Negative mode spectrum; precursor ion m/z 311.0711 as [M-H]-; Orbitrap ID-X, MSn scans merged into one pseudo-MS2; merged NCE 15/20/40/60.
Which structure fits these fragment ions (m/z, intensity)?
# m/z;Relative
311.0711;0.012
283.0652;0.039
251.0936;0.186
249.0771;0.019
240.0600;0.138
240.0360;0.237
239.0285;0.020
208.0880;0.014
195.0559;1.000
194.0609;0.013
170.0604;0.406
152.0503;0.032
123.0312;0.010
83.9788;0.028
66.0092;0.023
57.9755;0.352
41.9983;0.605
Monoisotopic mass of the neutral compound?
312.0793
Formulas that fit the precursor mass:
C12H14FN4O3P (-1.2 ppm), C14H12N6OS (-3.1 ppm), C18H13FO4 (-4.5 ppm), C10H14F2N2O7 (+4.7 ppm), C9H15F2N4O4P (-4.9 ppm); 36 CHNOPSFCl formulas within 5 ppm
Molecular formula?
C14H12N6OS
Functional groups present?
amide, benzene ring
Give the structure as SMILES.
Cn1nnc(NC(=S)NC(=O)c2ccc3ccccc3c2)n1
